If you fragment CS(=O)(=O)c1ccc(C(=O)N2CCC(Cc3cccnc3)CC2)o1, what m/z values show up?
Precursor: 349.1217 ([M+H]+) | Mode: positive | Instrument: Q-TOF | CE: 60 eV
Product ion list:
93.0575 (999, C6H7N+), 94.0651 (604, C6H8N+), 95.0130 (362, C5H3O2+), 111.0079 (701), 130.0652 (321, C9H8N+), 132.0810 (367, C9H10N+), 172.9905 (414, C6H5O4S+), 175.1234 (345, C11H15N2+)
